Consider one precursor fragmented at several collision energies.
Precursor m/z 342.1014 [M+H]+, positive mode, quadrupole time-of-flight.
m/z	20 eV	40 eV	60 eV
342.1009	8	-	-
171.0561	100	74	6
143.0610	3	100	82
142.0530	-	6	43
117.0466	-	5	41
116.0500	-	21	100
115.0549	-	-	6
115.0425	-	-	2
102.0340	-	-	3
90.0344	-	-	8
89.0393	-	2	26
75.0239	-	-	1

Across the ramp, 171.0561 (C10H7N2O+) is the base peak at the low end and 116.0500 (C8H6N+) at the high end.
Write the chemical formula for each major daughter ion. 171.0561 C10H7N2O+; 143.0610 C9H7N2+; 142.0530 C9H6N2+; 116.0500 C8H6N+; 89.0393 C7H5+
Determine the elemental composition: C18H16ClN3O2
Structure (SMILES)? c1cnn(-c2cccc(C(=O)Nc3cc(C)c(Cl)cc3OC)c2)c1
